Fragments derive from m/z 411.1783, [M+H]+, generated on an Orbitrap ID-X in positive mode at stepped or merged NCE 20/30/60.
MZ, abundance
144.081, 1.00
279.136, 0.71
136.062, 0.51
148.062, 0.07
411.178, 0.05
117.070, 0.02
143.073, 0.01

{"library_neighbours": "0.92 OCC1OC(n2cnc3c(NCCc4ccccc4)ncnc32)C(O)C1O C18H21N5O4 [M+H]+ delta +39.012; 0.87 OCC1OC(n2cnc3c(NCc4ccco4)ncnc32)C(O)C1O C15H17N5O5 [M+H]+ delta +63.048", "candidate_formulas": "C13H28ClN8O3P (-0.1 ppm), C19H30Cl2F2N2O (+1.7 ppm), C20H22N6O4 (+1.9 ppm); 70 CHNOPSFCl formulas within 5 ppm", "formula": "C20H22N6O4", "fragments": "279.136 C15H15N6+; 144.081 C10H10N+; 136.062 C5H6N5+", "diagnostic_ions": "136.062 = protonated adenine", "name": "A2AR-agonist-1", "smiles": "OCC1OC(n2cnc3c(NCCc4c[nH]c5ccccc45)ncnc32)C(O)C1O"}
